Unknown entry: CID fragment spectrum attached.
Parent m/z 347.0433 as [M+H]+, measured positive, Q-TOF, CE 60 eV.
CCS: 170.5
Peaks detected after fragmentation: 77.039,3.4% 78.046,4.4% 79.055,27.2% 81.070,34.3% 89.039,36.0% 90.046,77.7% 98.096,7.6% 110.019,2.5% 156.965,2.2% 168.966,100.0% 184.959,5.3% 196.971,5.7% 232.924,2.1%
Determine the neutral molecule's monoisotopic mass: 346.0351. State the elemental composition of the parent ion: C13H20BrN2O2S+. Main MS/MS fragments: 168.966 C7H6Br+, 98.096 C6H12N+, 90.046 C7H6+, 89.039 C7H5+, 81.070 C6H9+, 79.055 C6H7+, 78.046 C6H6+, 77.039 C6H5+. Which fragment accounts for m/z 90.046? C7H6+. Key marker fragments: 77.039 = phenyl. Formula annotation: C13H19BrN2O2S. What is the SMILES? Cc1ccc(S(=O)(=O)NC2CCCCC2N)c(Br)c1.
